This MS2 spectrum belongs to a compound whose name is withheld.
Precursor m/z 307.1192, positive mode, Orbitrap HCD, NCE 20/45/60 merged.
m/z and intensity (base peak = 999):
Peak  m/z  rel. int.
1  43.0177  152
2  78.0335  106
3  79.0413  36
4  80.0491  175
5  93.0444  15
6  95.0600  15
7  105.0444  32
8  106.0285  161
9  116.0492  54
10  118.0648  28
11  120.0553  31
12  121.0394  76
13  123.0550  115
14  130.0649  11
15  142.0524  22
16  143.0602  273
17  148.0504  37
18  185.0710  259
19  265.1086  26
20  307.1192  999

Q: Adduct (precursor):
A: [M+H]+
Q: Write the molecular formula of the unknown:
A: C17H14N4O2
Q: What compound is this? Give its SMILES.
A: CC(=O)c1ccc2[nH]cc(C=NNC(=O)c3ccncc3)c2c1
Q: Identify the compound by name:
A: N'-[(5-acetyl-1H-indol-3-yl)methylene]isonicotinohydrazide
